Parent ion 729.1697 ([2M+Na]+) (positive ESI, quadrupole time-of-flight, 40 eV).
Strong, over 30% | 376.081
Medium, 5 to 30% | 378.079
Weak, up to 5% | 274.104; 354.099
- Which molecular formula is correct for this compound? C14H18F3NO4S
